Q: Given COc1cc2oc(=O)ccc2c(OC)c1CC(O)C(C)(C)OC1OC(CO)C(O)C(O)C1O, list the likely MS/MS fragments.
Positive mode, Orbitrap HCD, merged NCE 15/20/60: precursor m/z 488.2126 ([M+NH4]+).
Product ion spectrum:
131.0491 4 C9H7O+
133.0649 3 C9H9O+
161.0598 27 C10H9O2+
191.0704 8 C11H11O3+
205.0497 15 C11H9O4+
207.0654 7 C11H11O4+
219.0655 63 C12H11O4+
220.0733 16 C12H12O4+
235.0605 5 C12H11O5+
273.1124 3 C16H17O4+
291.1228 99 C16H19O5+
309.1334 100 C16H21O6+
